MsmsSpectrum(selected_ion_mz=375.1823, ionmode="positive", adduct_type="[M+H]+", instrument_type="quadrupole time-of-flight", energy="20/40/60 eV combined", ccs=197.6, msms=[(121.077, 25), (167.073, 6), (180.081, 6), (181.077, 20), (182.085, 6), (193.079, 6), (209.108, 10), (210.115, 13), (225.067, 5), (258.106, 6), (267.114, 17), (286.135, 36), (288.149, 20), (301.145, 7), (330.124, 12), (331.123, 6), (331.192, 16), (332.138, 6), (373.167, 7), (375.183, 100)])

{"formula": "C22H22N4O2", "smiles": "CCN1CC(=Cc2cc3n(n2)CCC3)c2nc3ccccc3c(C(=O)O)c2C1"}
